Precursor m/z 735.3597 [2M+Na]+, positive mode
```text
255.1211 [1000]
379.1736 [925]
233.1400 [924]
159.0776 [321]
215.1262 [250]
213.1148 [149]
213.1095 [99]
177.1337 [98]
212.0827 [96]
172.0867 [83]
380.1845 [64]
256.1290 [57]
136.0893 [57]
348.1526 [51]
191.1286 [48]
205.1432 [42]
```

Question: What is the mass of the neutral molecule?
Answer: 356.1848
Question: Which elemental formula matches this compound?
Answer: C19H24N4O3
Question: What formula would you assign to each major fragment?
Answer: 379.1736 C19H24N4NaO3+; 255.1211 C12H16N4NaO+; 233.1400 C12H17N4O+; 215.1262 C10H16N4Na+; 213.1148 C12H13N4+; 191.1286 C10H15N4+; 172.0867 C10H10N3+
Question: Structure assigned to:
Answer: 1-{2-[6-(dimethylamino)pyridazin-3-yl]pyrrolidin-1-yl}-2-(2-methoxyphenoxy)ethan-1-one
Question: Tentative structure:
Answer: COc1ccccc1OCC(=O)N1CCCC1c1ccc(N(C)C)nn1
Question: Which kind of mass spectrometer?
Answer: Bruker timsTOF Pro 2
Question: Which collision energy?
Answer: 60 eV
Question: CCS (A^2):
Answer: 269.2
